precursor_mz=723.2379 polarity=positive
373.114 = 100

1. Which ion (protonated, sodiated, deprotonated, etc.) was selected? [2M+Na]+
2. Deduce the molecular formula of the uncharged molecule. C18H17F3N2O2
3. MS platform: Bruker timsTOF Pro 2
4. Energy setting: stepped 20/40/60 eV
5. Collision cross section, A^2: 252.0
